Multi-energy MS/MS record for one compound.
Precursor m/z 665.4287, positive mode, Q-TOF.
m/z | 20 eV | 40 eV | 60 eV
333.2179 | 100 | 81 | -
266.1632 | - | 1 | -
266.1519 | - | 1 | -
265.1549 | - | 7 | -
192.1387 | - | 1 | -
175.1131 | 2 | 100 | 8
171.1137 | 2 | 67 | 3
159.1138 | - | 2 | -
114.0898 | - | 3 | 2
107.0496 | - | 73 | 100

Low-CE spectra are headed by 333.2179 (C19H29N2O3+); high-CE spectra are headed by 107.0496 (C7H7O+).
1. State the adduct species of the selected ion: [2M+H]+
2. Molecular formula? C19H28N2O3
3. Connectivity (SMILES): O=C(NCc1ccc(OC2CCCC2)cc1)NC1CCC(O)CC1
